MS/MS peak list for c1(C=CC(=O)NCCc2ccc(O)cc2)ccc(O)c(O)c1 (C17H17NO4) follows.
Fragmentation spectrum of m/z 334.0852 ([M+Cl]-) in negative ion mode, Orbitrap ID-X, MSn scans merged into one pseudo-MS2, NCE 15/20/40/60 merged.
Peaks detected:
minor (<5%): [41.9984 [CNO-]	89.0397 [C7H5-]	106.0425	133.0295 [C8H5O2-]	136.0404	160.0404 [C9H6NO2-]	256.0976]
moderate (5-30%): [107.0503 [C7H7O-]	134.0375	136.0767 [C8H10NO-]	147.0453 [C9H7O2-]	148.0528	161.0242 [C9H5O3-]	178.0508 [C9H8NO3-]	190.0508 [C10H8NO3-]]
major (>30%): [135.0451 [C8H7O2-]	298.1084 [C17H16NO4-]]
